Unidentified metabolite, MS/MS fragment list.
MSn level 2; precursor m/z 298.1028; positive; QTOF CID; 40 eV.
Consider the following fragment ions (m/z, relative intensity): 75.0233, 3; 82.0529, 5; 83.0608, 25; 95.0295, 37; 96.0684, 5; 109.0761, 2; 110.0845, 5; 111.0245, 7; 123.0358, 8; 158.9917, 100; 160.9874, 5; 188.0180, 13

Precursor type [M+H]+; M(neutral) = 298.1028 - 1.0073 = 297.0955 Da.
Tolerance 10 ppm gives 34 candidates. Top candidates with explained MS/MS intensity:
C13H16FN3O2S +2.7 ppm, 100%
C16H15N3OS +6.5 ppm, 94%
C8H19N5O3S2 +8.7 ppm, 96%
Most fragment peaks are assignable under C13H16FN3O2S, so it is kept (+2.7 ppm, RDBE 7).
Subformula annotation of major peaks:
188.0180 C7H7FNO2S+, loss of C6H10N2
158.9917 C6H4FO2S+, loss of C7H13N3
96.0684 C5H8N2+, loss of C8H9FNO2S
95.0295 C6H4F+, loss of C7H13N3O2S
83.0608 C4H7N2+, loss of C9H10FNO2S
Q: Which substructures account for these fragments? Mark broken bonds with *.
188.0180 *CNS(=O)(=O)c1ccccc1F
158.9917 *S(=O)(=O)c1ccccc1F
96.0684 *Cn1ccnc1C
95.0295 *c1ccccc1F
Identified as Cc1nccn1CCCNS(=O)(=O)c1ccccc1F (molecular formula C13H16FN3O2S).
